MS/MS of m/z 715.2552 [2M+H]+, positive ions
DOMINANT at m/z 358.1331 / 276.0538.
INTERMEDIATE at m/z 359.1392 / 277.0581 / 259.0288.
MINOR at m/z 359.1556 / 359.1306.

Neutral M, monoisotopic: 357.1244. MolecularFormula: C19H20ClN3O2. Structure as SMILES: C1CCC(NC(=O)c2cc(NC(=O)c3ccncc3)ccc2Cl)CC1. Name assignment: N-[4-chloro-3-(cyclohexylcarbamoyl)phenyl]pyridine-4-carboxamide. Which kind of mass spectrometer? Bruker timsTOF Pro 2. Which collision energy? 40 eV. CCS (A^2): 267.1.
